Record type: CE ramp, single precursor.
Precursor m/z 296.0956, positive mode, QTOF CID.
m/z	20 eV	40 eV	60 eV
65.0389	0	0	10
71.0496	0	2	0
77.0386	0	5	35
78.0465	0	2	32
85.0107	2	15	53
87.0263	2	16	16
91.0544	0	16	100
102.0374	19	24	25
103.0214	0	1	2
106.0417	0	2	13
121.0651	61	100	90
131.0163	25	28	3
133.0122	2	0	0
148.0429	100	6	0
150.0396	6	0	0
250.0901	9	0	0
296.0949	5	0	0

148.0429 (C5H10NO2S+) dominates at low energy and 91.0544 (C7H7+) at high energy.
Q: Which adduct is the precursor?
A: [M+H]+
Q: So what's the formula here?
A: C14H17NO4S
Q: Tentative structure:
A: COc1cccc(CC(=O)NC2(C(=O)O)CCSC2)c1
